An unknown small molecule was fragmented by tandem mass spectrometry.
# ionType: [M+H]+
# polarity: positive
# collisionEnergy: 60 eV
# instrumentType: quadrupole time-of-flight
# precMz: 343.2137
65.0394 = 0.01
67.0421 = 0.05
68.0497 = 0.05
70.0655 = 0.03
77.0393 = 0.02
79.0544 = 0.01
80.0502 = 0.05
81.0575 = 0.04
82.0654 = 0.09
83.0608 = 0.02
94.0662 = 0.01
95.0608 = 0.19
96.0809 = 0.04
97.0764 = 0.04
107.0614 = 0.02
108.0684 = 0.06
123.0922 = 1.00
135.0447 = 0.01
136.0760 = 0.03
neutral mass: 342.2056
precursor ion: C19H27N4O2+
fragments: 123.0922 C7H11N2+; 95.0608 C5H7N2+; 82.0654 C5H8N+
diagnostic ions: 70.0655 = pyrrolinium (proline/pyrrolidine immonium)
formula: C19H26N4O2
rdbe: 9
groups: amide, methoxy, tertiary amine, benzene ring, pyrrolidine, pyrazole
smiles: CCc1nn(C)cc1CN1CCCC1C(=O)Nc1ccc(OC)cc1
name: 1-[(3-ethyl-1-methyl-1H-pyrazol-4-yl)methyl]-N-(4-methoxyphenyl)pyrrolidine-2-carboxamide
